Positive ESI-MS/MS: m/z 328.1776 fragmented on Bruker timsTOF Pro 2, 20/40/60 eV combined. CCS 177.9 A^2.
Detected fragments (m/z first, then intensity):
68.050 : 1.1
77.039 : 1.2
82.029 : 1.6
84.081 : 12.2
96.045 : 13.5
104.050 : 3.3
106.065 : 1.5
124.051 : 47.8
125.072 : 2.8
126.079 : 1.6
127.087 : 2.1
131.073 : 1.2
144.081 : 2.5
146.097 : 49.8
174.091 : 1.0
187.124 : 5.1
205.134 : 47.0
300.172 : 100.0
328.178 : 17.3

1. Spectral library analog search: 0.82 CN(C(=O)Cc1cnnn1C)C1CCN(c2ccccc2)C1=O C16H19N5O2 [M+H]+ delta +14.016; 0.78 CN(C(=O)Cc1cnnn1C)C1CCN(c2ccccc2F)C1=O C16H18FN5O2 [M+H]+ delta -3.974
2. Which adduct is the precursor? [M+H]+
3. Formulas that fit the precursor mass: C14H22FN5O3 (-1.1 ppm), C17H21N5O2 (+2.4 ppm), C9H26ClN9S (-5.2 ppm), C12H21F4N5O (+6.4 ppm), C10H26N5O5P (+9.7 ppm); 31 CHNOPSFCl formulas within 10 ppm
4. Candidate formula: C17H21N5O2
5. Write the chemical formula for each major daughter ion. 205.134 C12H17N2O+, 187.124 C12H15N2+, 146.097 C10H12N+, 124.051 C5H6N3O+, 104.050 C7H6N+, 96.045 C5H6NO+, 84.081 C5H10N+
6. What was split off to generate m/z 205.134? C5H5N3O
7. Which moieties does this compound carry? amide; lactam; benzene ring
8. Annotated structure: CN(C(=O)Cc1cnnn1C)C1CCCN(c2ccccc2)C1=O
9. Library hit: N-methyl-2-(1-methyl-1H-1,2,3-triazol-5-yl)-N-(2-oxo-1-phenylpiperidin-3-yl)acetamide
